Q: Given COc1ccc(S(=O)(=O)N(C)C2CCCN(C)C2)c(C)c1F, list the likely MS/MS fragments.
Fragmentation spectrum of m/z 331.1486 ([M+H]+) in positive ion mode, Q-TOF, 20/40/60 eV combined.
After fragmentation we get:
|mass/charge|RA|
|-----|-----|
|70.065|168|
|82.065|22|
|84.081|132|
|96.081|63|
|98.097|1000|
|128.051|33|
|139.056|23|
|331.149|893|
